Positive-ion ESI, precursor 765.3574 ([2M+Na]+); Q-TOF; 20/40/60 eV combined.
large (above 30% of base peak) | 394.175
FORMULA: C20H25N3O4
